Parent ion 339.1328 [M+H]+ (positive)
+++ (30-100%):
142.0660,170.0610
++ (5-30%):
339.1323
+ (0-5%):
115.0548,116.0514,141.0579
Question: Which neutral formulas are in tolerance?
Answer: C12H23FN4O2S2 (+2.6 ppm), C17H17F3N2O2 (+3.9 ppm), C12H18ClF3N6 (+6.4 ppm); 68 CHNOPSFCl formulas within 10 ppm
Question: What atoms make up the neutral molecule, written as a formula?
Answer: C17H17F3N2O2
Question: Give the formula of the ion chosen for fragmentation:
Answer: C17H18F3N2O2+
Question: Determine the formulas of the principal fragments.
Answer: 170.0610 C8H9FNO2+
Question: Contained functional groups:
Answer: amide, alcohol, benzene ring, pyridine, piperidine, trifluoromethyl
Question: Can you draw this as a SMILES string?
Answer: O=C(Cc1cccc2cccnc12)N1CCC(O)(C(F)(F)F)CC1
Question: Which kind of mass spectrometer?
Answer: Bruker timsTOF Pro 2
Question: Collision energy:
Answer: 20/40/60 eV combined
Question: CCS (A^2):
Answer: 172.8
